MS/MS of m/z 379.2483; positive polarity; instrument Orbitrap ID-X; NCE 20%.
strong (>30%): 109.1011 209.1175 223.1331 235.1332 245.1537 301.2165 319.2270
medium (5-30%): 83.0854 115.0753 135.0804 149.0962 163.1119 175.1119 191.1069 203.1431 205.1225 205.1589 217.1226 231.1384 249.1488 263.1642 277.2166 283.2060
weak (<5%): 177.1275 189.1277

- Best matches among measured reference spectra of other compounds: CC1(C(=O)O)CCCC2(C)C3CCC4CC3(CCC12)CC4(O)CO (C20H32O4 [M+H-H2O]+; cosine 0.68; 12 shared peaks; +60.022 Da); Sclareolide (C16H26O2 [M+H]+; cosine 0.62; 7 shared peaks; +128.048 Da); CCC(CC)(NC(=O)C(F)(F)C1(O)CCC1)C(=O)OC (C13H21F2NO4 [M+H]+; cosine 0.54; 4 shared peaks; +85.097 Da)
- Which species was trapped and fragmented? [M+H]+
- Candidate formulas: C22H34O5 (+1.1 ppm), C17H35ClN4O3 (+3.3 ppm), C16H35N4O4P (+3.8 ppm); 16 CHNOPSFCl formulas within 5 ppm
- Empirical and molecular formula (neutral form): C22H34O5
- Which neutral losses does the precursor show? C2H4O2 (acetic acid) to 319.2270
- Class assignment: Diterpenoids
- Elucidated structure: CC(=O)OC1C(=O)C(C)=C(CCC(C)CC(=O)O)C2(C)CCCC(C)(C)C12
